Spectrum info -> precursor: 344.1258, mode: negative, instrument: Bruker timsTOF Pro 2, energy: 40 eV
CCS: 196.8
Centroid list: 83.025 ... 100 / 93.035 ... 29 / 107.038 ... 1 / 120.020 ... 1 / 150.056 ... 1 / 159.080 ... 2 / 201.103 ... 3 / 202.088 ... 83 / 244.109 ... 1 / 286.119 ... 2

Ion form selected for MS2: [M-H]-
Chemical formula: C17H19N3O5
Suggested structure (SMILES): Cc1nc(C2(NC(=O)c3ccc(OCC(=O)O)cc3)CCCC2)no1
Compound: 2-(4-{[1-(5-methyl-1,2,4-oxadiazol-3-yl)cyclopentyl]carbamoyl}phenoxy)acetic acid
